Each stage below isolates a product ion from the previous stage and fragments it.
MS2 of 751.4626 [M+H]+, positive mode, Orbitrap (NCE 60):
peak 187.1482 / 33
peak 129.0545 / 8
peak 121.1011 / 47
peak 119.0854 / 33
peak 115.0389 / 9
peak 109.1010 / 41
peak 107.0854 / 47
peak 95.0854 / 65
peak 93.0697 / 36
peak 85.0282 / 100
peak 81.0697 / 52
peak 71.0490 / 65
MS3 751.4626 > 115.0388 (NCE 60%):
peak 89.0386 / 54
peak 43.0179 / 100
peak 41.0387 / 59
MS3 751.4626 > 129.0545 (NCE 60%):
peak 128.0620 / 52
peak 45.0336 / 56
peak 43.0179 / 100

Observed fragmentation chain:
C41H67O12+ -(C36H60O9)-> C5H7O3+
C41H67O12+ -(C35H58O9)-> C6H9O3+
formula	C41H66O12
class	Triterpenoids
smiles	C=C(C)C1CCC2(C(=O)O)CCC3(C)C(CCC4C5(C)CCC(OC6OCC(O)C(O)C6OC6OC(C)C(O)C(O)C6O)C(C)(CO)C5CCC43C)C12
name	Pulchinenoside A
reported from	Pulsatilla cernua, Pulsatilla chinensis
